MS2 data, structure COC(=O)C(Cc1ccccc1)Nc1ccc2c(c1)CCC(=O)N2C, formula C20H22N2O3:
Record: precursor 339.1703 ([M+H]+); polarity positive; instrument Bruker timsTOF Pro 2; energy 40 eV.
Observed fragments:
Tall: 176.095 [C10H12N2O+]; 133.077 [C8H9N2+]
Medium: 175.087 [C10H11N2O+]; 279.149 [C18H19N2O+]
Short: 147.092 [C9H11N2+]; 121.066 [C8H9O+]
